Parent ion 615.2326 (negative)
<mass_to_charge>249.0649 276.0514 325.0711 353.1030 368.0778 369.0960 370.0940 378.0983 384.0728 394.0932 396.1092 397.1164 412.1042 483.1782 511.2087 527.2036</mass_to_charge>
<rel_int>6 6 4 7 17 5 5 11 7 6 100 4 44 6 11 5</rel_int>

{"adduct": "[M+HCOO]-", "neutral_mass": "570.2339", "formula": "C29H30N8O5", "groups": "amide; tertiary amine; benzene ring; pyridine; morpholine; imidazole", "smiles": "CCn1c(-c2nonc2N)nc2cnc(Oc3cccc(NC(=O)c4ccc(OCCN5CCOCC5)cc4)c3)cc21", "instrument": "Orbitrap ID-X", "collision_energy": "NCE 60"}
